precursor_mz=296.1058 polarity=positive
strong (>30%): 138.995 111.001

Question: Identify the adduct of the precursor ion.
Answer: [M+H]+
Question: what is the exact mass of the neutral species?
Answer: 295.0975
Question: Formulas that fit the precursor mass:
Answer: C11H19FNO5P (+0.1 ppm), C10H15F2N3O5 (+1.9 ppm), C15H18ClNO3 (+3.4 ppm); 34 CHNOPSFCl formulas within 10 ppm
Question: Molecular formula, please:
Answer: C15H18ClNO3
Question: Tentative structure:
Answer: O=C(c1cccc(Cl)c1)N1CCCC(CCC(=O)O)C1
Question: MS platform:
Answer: Bruker timsTOF Pro 2
Question: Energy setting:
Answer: 40 eV
Question: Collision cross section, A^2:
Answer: 166.1
